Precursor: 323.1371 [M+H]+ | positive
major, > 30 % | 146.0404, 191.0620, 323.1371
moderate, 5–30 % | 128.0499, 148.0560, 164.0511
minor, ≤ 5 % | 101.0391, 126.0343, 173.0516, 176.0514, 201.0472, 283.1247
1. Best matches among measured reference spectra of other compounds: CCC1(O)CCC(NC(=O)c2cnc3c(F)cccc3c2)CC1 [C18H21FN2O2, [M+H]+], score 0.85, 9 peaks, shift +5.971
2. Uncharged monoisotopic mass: 322.1293
3. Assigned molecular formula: C17H17F3N2O
4. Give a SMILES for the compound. O=C(NC1(C(F)F)CCCCC1)c1cnc2c(F)cccc2c1
5. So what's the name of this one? N-[1-(difluoromethyl)cyclohexyl]-8-fluoroquinoline-3-carboxamide
6. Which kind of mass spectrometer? Bruker timsTOF Pro 2
7. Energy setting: 20/40/60 eV combined
8. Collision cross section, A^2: 176.8
